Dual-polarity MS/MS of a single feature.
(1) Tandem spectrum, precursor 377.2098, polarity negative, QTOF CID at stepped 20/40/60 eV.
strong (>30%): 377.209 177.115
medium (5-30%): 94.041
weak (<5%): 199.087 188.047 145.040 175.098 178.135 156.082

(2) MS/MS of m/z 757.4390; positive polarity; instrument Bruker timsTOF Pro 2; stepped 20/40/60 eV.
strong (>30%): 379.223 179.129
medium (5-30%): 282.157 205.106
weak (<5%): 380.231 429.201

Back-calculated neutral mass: 378.2171 from 377.2098 as [M-H]-; 378.2159 from 757.4390 as [2M+H]+.
1. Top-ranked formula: C21H26N6O
2. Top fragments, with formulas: from the [M-H]- precursor, 199.087 C12H11N2O-, 177.115 C9H13N4-, 94.041 C4H4N3-
3. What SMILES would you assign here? Cc1cccc2[nH]cc(CCNC(=O)N3CCC(Nc4cccnn4)CC3)c12
